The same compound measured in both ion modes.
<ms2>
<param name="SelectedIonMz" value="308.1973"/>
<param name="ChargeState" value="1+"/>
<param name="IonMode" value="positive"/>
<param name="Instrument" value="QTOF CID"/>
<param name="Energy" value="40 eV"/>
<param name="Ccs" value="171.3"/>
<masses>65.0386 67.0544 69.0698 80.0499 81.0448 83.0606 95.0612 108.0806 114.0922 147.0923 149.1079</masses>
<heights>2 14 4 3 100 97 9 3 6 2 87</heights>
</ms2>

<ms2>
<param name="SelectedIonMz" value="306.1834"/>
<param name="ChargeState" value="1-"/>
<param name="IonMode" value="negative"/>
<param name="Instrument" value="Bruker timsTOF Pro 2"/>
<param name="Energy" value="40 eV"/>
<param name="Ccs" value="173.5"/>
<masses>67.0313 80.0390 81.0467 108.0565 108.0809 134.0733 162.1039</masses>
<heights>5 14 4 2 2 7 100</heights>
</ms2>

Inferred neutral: 307.1900 from 308.1973 as [M+H]+; 307.1907 from 306.1834 as [M-H]-
{"formula": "C16H25N3O3", "fragments": "from the [M-H]- precursor, 162.1039 C9H12N3-, 134.0733 C7H8N3-, 81.0467 C4H5N2-, 80.0390 C4H4N2-, 67.0313 C3H3N2-", "smiles": "O=C(O)C1(COC)CCCN1Cc1ccnn1C1CCCC1", "name": "1-[(1-cyclopentyl-1H-pyrazol-5-yl)methyl]-2-(methoxymethyl)pyrrolidine-2-carboxylic acid"}
